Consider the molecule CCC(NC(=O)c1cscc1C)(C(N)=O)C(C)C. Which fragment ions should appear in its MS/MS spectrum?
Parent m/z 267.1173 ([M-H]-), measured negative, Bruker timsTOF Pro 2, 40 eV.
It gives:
#m/z,Abundance %,ion
97.012,100,C5H5S-
166.033,45,
126.043,38,C5H6N2O2-
111.019,25,
181.057,21,C9H11NOS-
191.028,18,C9H7N2OS-
169.100,5,
140.018,4,
CCS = 162.0
